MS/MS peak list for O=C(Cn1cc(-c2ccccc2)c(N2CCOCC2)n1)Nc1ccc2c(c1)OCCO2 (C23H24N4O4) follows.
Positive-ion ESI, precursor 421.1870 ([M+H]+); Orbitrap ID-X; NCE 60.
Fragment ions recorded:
130.0650 0.077 "C9H8N+" | 144.0807 0.033 | 157.0761 0.069 "C10H9N2+" | 169.0761 0.036 "C11H9N2+" | 171.0918 0.140 | 183.0790 0.031 "C11H9N3+" | 184.0871 0.044 "C11H10N3+" | 186.1027 0.030 "C11H12N3+" | 196.0872 0.043 "C12H10N3+" | 197.0950 0.055 | 198.1029 0.202 "C12H12N3+" | 242.1294 1.000 "C14H16N3O+"
